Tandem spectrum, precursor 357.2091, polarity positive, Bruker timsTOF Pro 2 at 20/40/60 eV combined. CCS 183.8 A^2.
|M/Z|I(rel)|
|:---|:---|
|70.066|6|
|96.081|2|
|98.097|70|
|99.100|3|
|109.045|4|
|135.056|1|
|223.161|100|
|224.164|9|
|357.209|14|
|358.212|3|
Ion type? [M+H]+. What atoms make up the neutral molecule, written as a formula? C20H25FN4O. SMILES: CN1CCC(N(Cc2ccccc2F)C(=O)NCc2ccncc2)CC1. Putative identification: 3-[(2-fluorophenyl)methyl]-3-(1-methylpiperidin-4-yl)-1-[(pyridin-4-yl)methyl]urea.
